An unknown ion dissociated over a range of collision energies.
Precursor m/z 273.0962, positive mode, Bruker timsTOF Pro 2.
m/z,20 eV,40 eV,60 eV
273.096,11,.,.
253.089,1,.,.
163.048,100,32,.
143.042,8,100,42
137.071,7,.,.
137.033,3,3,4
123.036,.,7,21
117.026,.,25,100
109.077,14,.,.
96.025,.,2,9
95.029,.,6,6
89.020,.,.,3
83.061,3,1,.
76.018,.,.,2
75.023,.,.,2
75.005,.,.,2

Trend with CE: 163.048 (C6H6F3N2+) dominant early, 117.026 (C4H3F2N2+) dominant late.
{"adduct": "[M+H]+", "fragments": "163.048 C6H6F3N2+; 143.042 C6H5F2N2+; 123.036 C6H4FN2+; 117.026 C4H3F2N2+; 109.077 C6H9N2+", "formula": "C11H11F3N4O", "smiles": "CC(c1nc(C2CC2)no1)n1ccc(C(F)(F)F)n1"}
